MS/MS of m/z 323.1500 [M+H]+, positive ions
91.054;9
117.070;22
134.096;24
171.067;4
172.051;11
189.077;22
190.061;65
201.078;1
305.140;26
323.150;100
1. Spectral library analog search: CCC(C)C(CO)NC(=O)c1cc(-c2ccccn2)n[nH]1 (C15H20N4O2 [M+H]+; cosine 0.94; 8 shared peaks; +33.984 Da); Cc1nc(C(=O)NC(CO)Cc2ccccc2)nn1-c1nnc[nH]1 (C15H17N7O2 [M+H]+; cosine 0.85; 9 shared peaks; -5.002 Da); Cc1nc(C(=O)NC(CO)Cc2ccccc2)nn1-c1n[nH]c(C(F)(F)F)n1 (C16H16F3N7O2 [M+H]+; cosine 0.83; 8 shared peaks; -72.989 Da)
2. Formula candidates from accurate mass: C18H18N4O2 (-0.8 ppm), C11H18N10S (-2.9 ppm), C13H18F4N4O (+3.3 ppm), C12H24Cl2N6 (-3.8 ppm); 20 CHNOPSFCl formulas within 5 ppm
3. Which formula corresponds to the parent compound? C18H18N4O2
4. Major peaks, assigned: 305.140 C18H17N4O+, 134.096 C9H12N+, 117.070 C9H9+
5. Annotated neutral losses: H2O (water) to 305.140
6. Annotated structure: O=C(NC(CO)Cc1ccccc1)c1cc(-c2ccccn2)n[nH]1
7. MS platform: Orbitrap ID-X
8. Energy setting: 20% (normalized)
